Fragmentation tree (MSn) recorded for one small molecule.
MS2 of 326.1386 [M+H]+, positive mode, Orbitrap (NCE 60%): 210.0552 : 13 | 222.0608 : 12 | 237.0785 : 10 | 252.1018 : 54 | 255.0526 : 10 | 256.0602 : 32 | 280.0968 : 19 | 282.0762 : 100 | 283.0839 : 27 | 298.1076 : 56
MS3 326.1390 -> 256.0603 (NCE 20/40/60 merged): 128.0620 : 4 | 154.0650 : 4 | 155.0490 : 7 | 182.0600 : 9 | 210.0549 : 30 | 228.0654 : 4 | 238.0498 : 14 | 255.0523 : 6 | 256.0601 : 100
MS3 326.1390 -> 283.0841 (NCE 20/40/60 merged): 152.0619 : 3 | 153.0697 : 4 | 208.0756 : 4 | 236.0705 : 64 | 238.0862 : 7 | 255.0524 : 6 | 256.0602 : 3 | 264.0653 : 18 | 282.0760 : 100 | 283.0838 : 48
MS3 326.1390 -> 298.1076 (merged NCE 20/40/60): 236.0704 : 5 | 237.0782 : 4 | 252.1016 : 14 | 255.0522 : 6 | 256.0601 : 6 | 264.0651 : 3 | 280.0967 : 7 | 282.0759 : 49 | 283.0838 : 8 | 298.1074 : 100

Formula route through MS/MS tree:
C19H20NO4+ -(C5H10)-> C14H10NO4+
C19H20NO4+ -(C3H7)-> C16H13NO4+
C19H20NO4+ -(C2H4)-> C17H16NO4+
FORMULA: C19H19NO4
SMILES: CCOC(=O)c1cc2c(=O)c3cc(C(C)C)ccc3oc2nc1C
NAME: ethyl 7-isopropyl-2-methyl-5-oxo-5H-chromeno[2,3-b]pyridine-3-carboxylate
